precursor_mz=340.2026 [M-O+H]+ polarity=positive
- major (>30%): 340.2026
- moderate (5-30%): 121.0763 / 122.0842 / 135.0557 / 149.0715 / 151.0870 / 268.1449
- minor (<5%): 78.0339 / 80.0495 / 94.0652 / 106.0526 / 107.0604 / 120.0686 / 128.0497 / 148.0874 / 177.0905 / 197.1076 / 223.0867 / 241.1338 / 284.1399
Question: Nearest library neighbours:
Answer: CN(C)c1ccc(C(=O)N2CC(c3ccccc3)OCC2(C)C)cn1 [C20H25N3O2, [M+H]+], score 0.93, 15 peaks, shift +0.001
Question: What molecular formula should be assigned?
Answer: C20H25N3O3
Question: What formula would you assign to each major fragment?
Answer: 151.0870 C8H11N2O+; 149.0715 C8H9N2O+; 122.0842 C7H10N2+
Question: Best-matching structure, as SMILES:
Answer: COc1ccccc1C1CCN(C(=O)c2c[nH]nc2C2CCOCC2)C1
Question: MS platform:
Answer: Bruker timsTOF Pro 2
Question: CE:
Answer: stepped 20/40/60 eV
Question: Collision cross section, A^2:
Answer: 180.3
